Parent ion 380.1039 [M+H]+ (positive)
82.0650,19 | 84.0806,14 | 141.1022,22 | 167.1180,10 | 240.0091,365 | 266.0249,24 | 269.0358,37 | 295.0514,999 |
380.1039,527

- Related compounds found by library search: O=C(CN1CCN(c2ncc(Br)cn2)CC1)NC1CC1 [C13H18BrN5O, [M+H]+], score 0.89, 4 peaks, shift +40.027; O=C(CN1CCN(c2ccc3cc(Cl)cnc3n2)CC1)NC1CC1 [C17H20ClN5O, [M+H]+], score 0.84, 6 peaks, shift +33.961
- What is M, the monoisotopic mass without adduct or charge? 379.0967
- Neutral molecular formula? C17H19Cl2N5O
- Which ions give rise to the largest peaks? 295.0514 C13H13Cl2N4+; 269.0358 C11H11Cl2N4+; 240.0091 C10H8Cl2N3+
- Compute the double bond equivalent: 10
- Suggested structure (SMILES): O=C(CN1CCN(c2cnc3cc(Cl)c(Cl)cc3n2)CC1)NC1CC1
- Instrument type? Orbitrap ID-X
- Which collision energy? NCE 20%
